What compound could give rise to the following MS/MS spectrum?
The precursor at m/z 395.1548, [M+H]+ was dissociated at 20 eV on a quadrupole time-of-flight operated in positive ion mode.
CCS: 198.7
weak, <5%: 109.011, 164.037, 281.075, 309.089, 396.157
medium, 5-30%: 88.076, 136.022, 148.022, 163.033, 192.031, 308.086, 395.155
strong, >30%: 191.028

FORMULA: C21H22N4O2S
SMILES: Cc1ccc(-c2nc(C#N)c(NCC(c3cccs3)N3CCOCC3)o2)cc1
NAME: 2-(4-methylphenyl)-5-{[2-(morpholin-4-yl)-2-(thiophen-2-yl)ethyl]amino}-1,3-oxazole-4-carbonitrile
